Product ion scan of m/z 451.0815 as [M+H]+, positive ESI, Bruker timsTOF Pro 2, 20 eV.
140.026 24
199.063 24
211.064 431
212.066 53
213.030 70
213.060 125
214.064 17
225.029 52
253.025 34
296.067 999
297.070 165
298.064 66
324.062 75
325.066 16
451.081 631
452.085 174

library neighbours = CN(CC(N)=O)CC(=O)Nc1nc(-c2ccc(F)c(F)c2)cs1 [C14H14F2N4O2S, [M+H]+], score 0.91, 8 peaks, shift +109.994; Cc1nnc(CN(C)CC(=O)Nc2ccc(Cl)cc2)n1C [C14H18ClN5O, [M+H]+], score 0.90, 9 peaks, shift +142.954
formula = C20H17ClF2N4O2S
precursor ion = C20H18ClF2N4O2S+
name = 2-({[(2-chlorophenyl)carbamoyl]methyl}(methyl)amino)-N-[4-(3,4-difluorophenyl)-1,3-thiazol-2-yl]acetamide
smiles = CN(CC(=O)Nc1nc(-c2ccc(F)c(F)c2)cs1)CC(=O)Nc1ccccc1Cl
